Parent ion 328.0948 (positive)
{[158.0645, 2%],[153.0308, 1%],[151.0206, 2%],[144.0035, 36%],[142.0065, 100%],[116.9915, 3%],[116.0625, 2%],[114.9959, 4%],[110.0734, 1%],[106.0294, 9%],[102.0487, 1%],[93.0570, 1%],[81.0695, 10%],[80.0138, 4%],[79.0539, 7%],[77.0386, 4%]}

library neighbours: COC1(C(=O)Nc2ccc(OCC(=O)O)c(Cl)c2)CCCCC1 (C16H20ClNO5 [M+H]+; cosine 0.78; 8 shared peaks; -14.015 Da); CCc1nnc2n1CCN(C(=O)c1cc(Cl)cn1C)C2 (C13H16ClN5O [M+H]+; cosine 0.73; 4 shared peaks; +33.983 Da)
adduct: [M+H]+
candidate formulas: C15H18ClNO5 (+0.5 ppm), C17H9N7O (+2.0 ppm), C8H15ClFN7O4 (+5.2 ppm), C21H13NO3 (-6.2 ppm), C8H12F3N7O4 (-8.4 ppm); 68 CHNOPSFCl formulas within 10 ppm
formula: C15H18ClNO5
diagnostic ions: 77.0386 = phenyl
rdbe: 7
smiles: CC1CC(C(=O)Nc2ccc(OCC(=O)O)c(Cl)c2)CCO1
name: 2-[2-chloro-4-(2-methyloxane-4-amido)phenoxy]acetic acid
instrument: Bruker timsTOF Pro 2
collision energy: 60 eV
ccs: 181.0
